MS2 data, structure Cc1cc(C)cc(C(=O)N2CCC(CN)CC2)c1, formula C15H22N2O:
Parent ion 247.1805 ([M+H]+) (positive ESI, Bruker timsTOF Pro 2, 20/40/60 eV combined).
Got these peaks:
tall (above 30% of base peak): 105.070 [C8H9+]; 133.065 [C9H9O+]
medium (5-30%): 77.038 [C6H5+]; 79.054 [C6H7+]; 103.055 [C8H7+]; 247.181 [C15H23N2O+]
short (below 5%): 98.097 [C6H12N+]
